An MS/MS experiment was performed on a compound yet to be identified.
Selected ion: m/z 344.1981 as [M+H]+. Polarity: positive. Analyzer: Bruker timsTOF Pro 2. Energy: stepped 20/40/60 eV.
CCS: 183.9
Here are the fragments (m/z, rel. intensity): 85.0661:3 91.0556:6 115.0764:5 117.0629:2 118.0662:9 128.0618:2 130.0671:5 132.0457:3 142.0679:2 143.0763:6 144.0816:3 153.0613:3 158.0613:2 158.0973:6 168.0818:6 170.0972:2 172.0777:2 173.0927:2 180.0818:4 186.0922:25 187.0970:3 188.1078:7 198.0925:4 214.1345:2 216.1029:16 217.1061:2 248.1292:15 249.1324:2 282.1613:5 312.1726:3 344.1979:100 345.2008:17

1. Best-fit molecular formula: C19H25N3O3
2. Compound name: N-{3-[(3,5-dimethyl-1H-pyrazol-1-yl)methyl]phenyl}-4-methoxyoxane-4-carboxamide
3. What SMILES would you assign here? Cc1cc(C)n(Cc2cccc(NC(=O)C3(OC)CCOCC3)c2)n1
